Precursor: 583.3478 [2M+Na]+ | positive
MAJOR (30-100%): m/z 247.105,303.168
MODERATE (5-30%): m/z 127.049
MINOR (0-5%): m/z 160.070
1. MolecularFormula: C15H24N2O3
2. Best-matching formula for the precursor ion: C30H48N4NaO6+
3. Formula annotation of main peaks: 303.168 C15H24N2NaO3+; 247.105 C11H16N2NaO3+; 127.049 C3H8N2NaO2+
4. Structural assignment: c1cc(CNC(=O)NCCO)c(OC(C)(C)C)cc1C
5. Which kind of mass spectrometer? Bruker timsTOF Pro 2
6. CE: 40 eV
7. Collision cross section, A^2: 238.3
